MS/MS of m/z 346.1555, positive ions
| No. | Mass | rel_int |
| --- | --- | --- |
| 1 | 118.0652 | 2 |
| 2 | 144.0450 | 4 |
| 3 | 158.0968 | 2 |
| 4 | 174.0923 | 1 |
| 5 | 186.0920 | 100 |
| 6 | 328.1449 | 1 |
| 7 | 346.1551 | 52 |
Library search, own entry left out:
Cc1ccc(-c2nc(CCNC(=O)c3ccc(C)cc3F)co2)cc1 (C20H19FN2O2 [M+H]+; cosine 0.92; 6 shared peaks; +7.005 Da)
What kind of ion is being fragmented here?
[M+H]+
What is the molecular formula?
C21H19N3O2
Fragment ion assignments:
186.0920 C12H12NO+; 144.0450 C9H6NO+
Determine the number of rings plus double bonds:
14
Annotated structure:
Cc1ccc(-c2nc(CCNC(=O)c3cc(C#N)ccc3C)co2)cc1
Which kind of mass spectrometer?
Bruker timsTOF Pro 2
Energy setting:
20 eV
Collision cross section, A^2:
189.6
